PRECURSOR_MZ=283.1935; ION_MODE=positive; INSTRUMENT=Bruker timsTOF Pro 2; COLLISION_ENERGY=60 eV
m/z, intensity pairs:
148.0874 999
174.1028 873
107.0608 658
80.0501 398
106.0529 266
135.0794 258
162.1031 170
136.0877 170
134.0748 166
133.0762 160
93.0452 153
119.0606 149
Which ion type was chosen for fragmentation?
[M+H]+
Which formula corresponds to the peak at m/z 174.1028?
C10H12N3+
Precursor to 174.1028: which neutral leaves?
C4H12FNO
Give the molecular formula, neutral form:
C14H23FN4O
Does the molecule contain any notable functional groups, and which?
methoxy; tertiary amine; aniline nitrogen; piperazine; pyrimidine
Resolved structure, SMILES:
COCc1nc(C)cc(N2CCN(CCCF)CC2)n1
Assigned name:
4-[4-(3-fluoropropyl)piperazin-1-yl]-2-(methoxymethyl)-6-methylpyrimidine
